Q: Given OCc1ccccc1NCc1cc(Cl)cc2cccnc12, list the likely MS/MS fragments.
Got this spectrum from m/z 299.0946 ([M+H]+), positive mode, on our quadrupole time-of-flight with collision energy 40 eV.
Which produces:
(91.0542,10.8%)
(118.0653,11.2%)
(141.0576,24.2%)
(164.0266,8.3%)
(176.0267,100.0%)
(188.0263,8.7%)
(189.0246,6.6%)
(231.0921,8.6%)
(244.0995,5.2%)
(245.1076,25.3%)
(264.0571,8.3%)
(265.0616,13.2%)
(266.0601,14.0%)
(279.0681,12.8%)
(281.0806,26.3%)
